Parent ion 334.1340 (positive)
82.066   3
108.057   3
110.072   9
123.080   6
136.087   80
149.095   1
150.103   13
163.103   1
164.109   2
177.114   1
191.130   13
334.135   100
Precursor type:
[M+H]+
Neutral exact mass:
333.1259
Which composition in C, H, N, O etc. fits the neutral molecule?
C15H19N5O2S
List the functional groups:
sulfonamide; pyridine; piperidine
Give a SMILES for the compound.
O=S(=O)(c1cccnc1)N1CCC(c2nnc3n2CCC3)CC1
Instrument:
Bruker timsTOF Pro 2
CE:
20/40/60 eV combined
Collision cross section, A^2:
175.8
